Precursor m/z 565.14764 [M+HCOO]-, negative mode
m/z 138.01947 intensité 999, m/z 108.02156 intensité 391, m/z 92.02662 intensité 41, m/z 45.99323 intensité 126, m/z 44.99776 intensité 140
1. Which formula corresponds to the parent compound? C27H24N2O9
2. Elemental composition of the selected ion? C28H25N2O11-
3. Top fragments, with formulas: 138.01947 C6H4NO3-, 108.02156 C6H4O2-, 92.02662 C6H4O-, 45.99323 NO2-, 44.99776 CHO2-
4. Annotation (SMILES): c1cc(C(O)(c2ccc3c(c2)OCO3)C2CCN(C(=O)Oc3ccc([N+](=O)[O-])cc3)CC2)cc2c1OCO2
5. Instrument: Orbitrap ID-X, MSn scans merged into one pseudo-MS2
6. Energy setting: merged NCE 15/20/40/60
